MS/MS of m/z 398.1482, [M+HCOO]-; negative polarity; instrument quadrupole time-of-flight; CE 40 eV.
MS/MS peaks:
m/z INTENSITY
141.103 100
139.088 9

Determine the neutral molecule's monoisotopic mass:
353.1506
Q: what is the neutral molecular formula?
C17H24ClN3O3
Assigned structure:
COC(CNC(=O)N1CCCC(NC(C)=O)C1)c1ccc(Cl)cc1
